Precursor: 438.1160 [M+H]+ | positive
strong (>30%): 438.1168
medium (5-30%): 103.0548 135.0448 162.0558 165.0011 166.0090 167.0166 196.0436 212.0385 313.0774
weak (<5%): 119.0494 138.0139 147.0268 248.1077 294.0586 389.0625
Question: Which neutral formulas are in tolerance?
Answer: C11H22ClF6N5O2S (+0.1 ppm), C19H23N3O5S2 (+1.9 ppm), C13H25F2N3O7S2 (-3.4 ppm), C24H23NO3S2 (-7.3 ppm); 244 CHNOPSFCl formulas within 10 ppm
Question: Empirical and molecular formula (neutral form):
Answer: C19H23N3O5S2
Question: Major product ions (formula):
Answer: 313.0774 C17H15NO3S+; 212.0385 C9H10NO3S+; 196.0436 C9H10NO2S+; 167.0166 C8H7O2S+; 165.0011 C8H5O2S+
Question: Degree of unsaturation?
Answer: 10
Question: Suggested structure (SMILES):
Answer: CNS(=O)(=O)c1ccc(C)c(C(=O)N2CCc3c(cccc3S(=O)(=O)NC)C2)c1
Question: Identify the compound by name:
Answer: N-methyl-2-[2-methyl-5-(methylsulfamoyl)benzoyl]-1,2,3,4-tetrahydroisoquinoline-5-sulfonamide
Question: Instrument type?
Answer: Bruker timsTOF Pro 2
Question: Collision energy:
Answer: 20/40/60 eV combined
Question: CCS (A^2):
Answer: 204.4
